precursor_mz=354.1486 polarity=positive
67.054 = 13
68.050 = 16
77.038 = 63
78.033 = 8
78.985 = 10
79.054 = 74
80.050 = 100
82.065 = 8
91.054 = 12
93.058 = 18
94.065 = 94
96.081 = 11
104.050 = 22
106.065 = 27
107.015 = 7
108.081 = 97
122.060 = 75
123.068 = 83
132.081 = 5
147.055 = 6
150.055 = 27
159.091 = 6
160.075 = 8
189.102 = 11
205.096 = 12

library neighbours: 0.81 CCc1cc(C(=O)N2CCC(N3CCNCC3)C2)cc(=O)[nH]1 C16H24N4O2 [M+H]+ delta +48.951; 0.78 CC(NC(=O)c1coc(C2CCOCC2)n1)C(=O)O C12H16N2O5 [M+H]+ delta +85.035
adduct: [M+H]+
formula: C16H23N3O4S
precursor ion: C16H24N3O4S+
name: 6-ethyl-N-[2-(2-methanesulfonylethyl)-2-azabicyclo[2.1.1]hexan-5-yl]-2-oxo-1,2-dihydropyridine-4-carboxamide
smiles: CCc1cc(C(=O)NC2C3CC2N(CCS(C)(=O)=O)C3)cc(=O)[nH]1
instrument: Bruker timsTOF Pro 2
collision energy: 60 eV
ccs: 187.5
